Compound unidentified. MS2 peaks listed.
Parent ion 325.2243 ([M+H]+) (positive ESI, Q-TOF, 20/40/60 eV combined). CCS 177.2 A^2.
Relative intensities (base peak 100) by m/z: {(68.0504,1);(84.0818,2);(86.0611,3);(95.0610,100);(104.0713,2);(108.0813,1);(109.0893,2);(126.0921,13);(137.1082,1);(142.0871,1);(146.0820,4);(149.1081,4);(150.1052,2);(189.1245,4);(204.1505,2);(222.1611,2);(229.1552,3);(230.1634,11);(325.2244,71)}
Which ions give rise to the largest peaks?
230.1634 C14H20N3+, 189.1245 C8H17N2O3+, 149.1081 C9H13N2+, 126.0921 C7H12NO+, 95.0610 C5H7N2+
Going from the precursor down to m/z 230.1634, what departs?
C2H9NO3
Molecular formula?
C16H28N4O3
Rings/DBs:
5
Putative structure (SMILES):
CN(C)C(=O)COCC1CN(Cc2ccnn2C)CC(C)(C)O1
